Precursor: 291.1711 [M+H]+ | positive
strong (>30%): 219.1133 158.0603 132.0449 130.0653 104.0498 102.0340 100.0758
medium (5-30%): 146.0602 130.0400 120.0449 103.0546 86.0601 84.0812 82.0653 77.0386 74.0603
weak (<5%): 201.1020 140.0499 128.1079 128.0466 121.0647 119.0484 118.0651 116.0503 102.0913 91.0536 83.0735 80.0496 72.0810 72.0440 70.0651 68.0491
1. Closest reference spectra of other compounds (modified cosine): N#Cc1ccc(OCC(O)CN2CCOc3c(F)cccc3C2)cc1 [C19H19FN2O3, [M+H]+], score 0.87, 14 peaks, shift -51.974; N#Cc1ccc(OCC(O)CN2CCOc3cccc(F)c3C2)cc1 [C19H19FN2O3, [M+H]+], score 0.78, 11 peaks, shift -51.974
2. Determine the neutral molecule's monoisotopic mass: 290.1630
3. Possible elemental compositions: C16H22N2O3 (+2.7 ppm), C15H27ClO3 (-3.6 ppm), C10H23N6O2P (+6.2 ppm), C13H26N2O3S (-8.9 ppm); 15 CHNOPSFCl formulas within 10 ppm
4. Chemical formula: C16H22N2O3
5. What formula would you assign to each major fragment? 219.1133 C12H15N2O2+, 132.0449 C8H6NO+, 130.0653 C9H8N+, 104.0498 C7H6N+, 102.0340 C7H4N+
6. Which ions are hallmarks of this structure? 100.0758 = methylene-morpholinium
7. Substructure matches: alcohol; tertiary amine; nitrile; benzene ring; morpholine
8. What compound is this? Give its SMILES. CC1(C)COCCN1CC(O)COc1ccc(C#N)cc1
9. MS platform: Bruker timsTOF Pro 2
10. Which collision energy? 40 eV
11. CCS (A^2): 175.8
